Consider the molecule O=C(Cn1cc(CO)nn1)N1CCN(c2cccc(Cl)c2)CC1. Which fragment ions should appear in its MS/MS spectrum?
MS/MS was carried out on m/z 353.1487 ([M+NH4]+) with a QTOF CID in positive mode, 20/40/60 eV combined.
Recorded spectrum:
91.0551 109
115.0551 276 C9H7+
117.0706 829 C9H9+
134.0608 247
135.0449 238
145.0293 117
145.0656 231
146.0630 64
162.0558 186
175.0760 442
186.0921 119 C12H12NO+
192.1025 141
214.0873 132
336.1236 999 C15H19ClN5O2+
353.1507 104
CCS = 181.3
